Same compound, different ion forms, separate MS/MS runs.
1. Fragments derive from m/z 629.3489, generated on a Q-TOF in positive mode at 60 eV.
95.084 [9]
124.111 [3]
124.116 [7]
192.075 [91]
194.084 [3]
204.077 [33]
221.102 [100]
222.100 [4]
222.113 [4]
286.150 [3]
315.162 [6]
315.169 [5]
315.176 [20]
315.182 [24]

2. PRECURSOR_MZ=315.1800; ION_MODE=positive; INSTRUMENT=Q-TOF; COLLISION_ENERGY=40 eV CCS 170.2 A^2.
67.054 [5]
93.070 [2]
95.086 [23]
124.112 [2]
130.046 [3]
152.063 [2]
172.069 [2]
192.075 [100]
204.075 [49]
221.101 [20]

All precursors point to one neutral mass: 314.1708 from 629.3489 as [2M+H]+; 314.1727 from 315.1800 as [M+H]+.
Q: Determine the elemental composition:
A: C15H21F3N4
Q: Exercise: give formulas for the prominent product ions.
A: from the [M+H]+ precursor, 221.101 C8H12F3N4+, 204.075 C8H9F3N3+, 192.075 C7H9F3N3+, 95.086 C7H11+, 67.054 C5H7+
Q: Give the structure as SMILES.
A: FC(F)(F)C1CCc2nnc(CNC3CCCC34CC4)n2C1
